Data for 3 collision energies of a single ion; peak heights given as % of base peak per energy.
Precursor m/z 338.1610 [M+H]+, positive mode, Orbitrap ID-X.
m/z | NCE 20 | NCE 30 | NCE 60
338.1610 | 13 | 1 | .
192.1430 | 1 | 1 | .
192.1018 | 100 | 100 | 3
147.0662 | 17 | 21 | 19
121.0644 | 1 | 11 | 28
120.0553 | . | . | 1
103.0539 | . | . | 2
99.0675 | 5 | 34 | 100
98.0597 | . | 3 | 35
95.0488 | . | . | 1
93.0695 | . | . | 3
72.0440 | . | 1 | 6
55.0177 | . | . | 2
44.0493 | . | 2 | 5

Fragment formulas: 192.1018 C11H14NO2+, 147.0662 C7H7N4+, 121.0644 C8H9O+, 98.0597 C5H8NO+
Which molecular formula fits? C18H19N5O2
Predicted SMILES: c1cnc(-c2nccn2CCNC(=O)C(C)Oc2ccccc2)cn1
